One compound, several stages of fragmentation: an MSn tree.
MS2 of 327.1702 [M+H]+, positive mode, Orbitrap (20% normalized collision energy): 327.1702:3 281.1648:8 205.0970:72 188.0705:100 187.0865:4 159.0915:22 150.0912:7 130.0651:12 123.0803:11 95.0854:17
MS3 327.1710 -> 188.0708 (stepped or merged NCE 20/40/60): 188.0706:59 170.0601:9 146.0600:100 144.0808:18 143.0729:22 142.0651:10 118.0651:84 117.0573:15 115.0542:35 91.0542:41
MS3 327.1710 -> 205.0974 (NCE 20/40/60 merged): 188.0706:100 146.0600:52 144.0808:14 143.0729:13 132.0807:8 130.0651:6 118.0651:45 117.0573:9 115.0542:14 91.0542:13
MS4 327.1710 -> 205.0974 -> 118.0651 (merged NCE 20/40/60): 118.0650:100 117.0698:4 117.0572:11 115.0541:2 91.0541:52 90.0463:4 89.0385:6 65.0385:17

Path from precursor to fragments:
C19H23N2O3+ -(C8H13NO)-> C11H10NO2+
C19H23N2O3+ -(C8H10O)-> C11H13N2O2+ -(C3H5NO2)-> C8H8N+
Top-ranked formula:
C19H22N2O3
What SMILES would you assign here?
O=C(CC1=CCCCC1)NC(Cc1c[nH]c2ccccc12)C(=O)O
